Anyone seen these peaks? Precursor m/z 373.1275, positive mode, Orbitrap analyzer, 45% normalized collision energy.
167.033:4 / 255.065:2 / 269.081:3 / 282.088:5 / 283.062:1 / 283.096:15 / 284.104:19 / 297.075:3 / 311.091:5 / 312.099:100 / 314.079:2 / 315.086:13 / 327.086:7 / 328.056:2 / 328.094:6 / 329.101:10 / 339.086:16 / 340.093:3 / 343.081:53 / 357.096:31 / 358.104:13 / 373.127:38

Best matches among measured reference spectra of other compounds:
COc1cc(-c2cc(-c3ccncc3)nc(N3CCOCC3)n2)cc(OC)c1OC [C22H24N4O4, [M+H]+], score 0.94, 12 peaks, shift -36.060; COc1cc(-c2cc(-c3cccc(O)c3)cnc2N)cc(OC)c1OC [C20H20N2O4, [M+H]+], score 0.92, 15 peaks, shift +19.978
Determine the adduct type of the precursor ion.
[M+H]+
Neutral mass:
372.1209
Give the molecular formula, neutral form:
C20H20O7
Identify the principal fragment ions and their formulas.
358.104 C19H18O7+; 357.096 C19H17O7+; 343.081 C18H15O7+; 339.086 C19H15O6+; 315.086 C17H15O6+; 312.099 C18H16O5+; 284.104 C17H16O4+; 283.096 C17H15O4+
Can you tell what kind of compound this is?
Flavonoids
Anyone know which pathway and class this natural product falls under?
Shikimates and Phenylpropanoids > Flavonoids
Identity:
5,7,3',4',5'-Pentamethoxyflavone
Connectivity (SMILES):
COc1cc(OC)c2c(=O)cc(-c3cc(OC)c(OC)c(OC)c3)oc2c1
